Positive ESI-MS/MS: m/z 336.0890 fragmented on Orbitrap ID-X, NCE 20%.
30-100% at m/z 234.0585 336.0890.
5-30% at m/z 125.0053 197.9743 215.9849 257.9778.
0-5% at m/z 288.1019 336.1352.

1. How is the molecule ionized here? [M+Na]+
2. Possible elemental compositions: C15H15N5OS (+0.2 ppm), C16H21Cl2NO (-0.8 ppm), C11H18ClF2N3O3 (-2.2 ppm), C10H15F4N5S (+4.3 ppm); 20 CHNOPSFCl formulas within 5 ppm
3. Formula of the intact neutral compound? C15H15N5OS
4. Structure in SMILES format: c1cncc(-c2ccn(CCNC(=O)Cc3ccsc3)n2)n1
